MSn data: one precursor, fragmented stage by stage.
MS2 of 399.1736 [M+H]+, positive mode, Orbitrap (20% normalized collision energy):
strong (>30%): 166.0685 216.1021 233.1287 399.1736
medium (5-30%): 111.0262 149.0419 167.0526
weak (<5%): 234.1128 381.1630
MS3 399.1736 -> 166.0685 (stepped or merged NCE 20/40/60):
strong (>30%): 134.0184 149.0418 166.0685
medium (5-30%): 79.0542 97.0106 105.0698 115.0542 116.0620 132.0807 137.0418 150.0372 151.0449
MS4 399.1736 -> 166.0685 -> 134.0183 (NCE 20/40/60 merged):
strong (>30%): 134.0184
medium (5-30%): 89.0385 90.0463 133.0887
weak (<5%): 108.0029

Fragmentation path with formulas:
C22H27N2O3S+ -(C13H15NO3)-> C9H12NS+ -(CH6N)-> C8H6S+
formula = C22H26N2O3S
smiles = CC1(CNC(=O)c2ccc(CN3CCCCC3=O)cc2)OCCc2sccc21
name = N-({4-methyl-4H,6H,7H-thieno[3,2-c]pyran-4-yl}methyl)-4-[(2-oxopiperidin-1-yl)methyl]benzamide
